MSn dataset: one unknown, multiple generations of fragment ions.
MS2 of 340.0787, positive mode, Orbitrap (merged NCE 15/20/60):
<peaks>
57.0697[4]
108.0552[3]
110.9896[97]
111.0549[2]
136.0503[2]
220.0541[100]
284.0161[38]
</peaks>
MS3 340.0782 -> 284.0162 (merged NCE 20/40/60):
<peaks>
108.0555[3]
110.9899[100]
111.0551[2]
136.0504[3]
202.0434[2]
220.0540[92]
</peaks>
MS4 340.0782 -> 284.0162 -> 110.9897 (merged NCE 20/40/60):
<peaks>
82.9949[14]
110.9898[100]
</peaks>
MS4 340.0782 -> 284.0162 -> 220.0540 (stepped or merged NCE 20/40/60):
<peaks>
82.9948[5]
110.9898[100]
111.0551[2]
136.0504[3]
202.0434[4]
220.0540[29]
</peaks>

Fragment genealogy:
C14H18N3O3S2+ -(C4H8)-> C10H10N3O3S2+ -(C5H7N3O2S)-> C5H3OS+
C14H18N3O3S2+ -(C4H8)-> C10H10N3O3S2+ -(O2S)-> C10H10N3OS+
Ionization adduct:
[M+H]+
Which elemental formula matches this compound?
C14H17N3O3S2
SMILES:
CC(C)(C)n1nc2c(c1NC(=O)c1cccs1)CS(=O)(=O)C2
